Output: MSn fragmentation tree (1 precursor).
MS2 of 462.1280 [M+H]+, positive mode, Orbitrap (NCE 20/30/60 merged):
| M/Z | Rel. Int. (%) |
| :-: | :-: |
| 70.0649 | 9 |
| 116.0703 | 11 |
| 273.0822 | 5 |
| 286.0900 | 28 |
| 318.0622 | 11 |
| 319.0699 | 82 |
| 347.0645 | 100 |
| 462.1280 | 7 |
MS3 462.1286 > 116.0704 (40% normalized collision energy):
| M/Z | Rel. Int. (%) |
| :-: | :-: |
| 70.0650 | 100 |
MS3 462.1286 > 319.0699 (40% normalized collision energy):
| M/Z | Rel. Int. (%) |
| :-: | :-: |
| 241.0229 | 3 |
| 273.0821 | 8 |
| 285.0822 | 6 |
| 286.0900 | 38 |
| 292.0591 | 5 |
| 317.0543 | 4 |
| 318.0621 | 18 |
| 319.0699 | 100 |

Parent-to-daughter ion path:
C25H21FN3O3S+ -(C20H11FN2OS)-> C5H10NO2+
C25H21FN3O3S+ -(C6H9NO3)-> C19H12FN2S+
1. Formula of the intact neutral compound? C25H20FN3O3S
2. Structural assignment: N#Cc1c(-c2ccc(F)cc2)cc(-c2ccccc2)nc1SCC(=O)N1CCCC1C(=O)O
